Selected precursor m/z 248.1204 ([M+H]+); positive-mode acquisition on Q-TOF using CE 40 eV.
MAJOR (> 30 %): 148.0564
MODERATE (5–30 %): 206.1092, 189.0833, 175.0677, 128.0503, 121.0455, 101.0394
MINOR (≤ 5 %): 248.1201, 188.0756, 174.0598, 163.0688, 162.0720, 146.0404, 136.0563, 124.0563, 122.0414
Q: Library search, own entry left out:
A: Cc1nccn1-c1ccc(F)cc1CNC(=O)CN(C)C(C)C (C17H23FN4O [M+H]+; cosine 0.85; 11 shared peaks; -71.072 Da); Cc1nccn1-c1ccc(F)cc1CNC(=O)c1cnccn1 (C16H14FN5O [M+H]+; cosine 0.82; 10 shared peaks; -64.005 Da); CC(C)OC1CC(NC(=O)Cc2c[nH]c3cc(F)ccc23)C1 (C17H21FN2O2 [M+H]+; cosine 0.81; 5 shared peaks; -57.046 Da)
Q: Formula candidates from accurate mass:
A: C5H16ClF2N7 (+3.0 ppm), C13H14FN3O (+4.2 ppm), C13H17N3S (-4.8 ppm), C7H16F3N3O3 (-5.1 ppm), C8H14F5N3 (+9.4 ppm); 11 CHNOPSFCl formulas within 10 ppm
Q: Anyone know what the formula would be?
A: C13H14FN3O
Q: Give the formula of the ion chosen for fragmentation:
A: C13H15FN3O+
Q: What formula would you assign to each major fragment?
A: 206.1092 C11H13FN3+; 189.0833 C11H10FN2+; 175.0677 C10H8FN2+; 148.0564 C9H7FN+
Q: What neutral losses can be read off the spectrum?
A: C2H2O (ketene) to 206.1092
Q: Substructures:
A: amide, benzene ring, imidazole, aryl fluoride
Q: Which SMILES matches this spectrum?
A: c1cnc(C)n1-c1ccc(F)cc1CNC(C)=O
